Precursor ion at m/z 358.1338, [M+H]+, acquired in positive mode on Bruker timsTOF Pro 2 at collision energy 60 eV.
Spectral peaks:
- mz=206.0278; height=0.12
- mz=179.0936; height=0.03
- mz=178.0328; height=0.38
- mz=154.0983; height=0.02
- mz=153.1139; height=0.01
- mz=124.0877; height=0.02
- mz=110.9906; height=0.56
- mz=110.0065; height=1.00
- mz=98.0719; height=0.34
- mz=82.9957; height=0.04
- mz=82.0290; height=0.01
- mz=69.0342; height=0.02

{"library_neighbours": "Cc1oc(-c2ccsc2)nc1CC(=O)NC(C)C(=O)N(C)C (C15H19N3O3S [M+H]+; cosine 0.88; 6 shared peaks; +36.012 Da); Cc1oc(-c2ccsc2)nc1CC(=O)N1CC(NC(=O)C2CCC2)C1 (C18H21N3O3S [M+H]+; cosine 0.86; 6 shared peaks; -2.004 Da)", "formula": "C17H19N5O2S", "groups": "amide; thiophene", "smiles": "Cc1nc(C)n(C2CN(C(=O)Cc3nc(-c4ccsc4)oc3C)C2)n1"}
